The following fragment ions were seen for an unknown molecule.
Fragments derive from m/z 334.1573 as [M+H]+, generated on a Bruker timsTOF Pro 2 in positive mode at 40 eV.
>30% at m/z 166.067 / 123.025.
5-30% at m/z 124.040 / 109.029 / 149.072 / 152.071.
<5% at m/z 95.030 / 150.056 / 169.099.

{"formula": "C17H20FN3O3", "name": "N-[2-({3-[(dimethylamino)methyl]furan-2-yl}formamido)ethyl]-4-fluorobenzamide", "smiles": "CN(C)Cc1ccoc1C(=O)NCCNC(=O)c1ccc(F)cc1"}
